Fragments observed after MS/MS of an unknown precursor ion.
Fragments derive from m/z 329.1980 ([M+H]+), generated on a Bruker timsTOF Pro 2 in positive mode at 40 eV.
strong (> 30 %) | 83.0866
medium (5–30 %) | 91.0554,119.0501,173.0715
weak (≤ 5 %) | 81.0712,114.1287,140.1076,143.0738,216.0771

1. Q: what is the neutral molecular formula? C18H24N4O2
2. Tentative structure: Cc1ccccc1-c1nc(CNC(=O)N(C)CC2CCCC2)no1
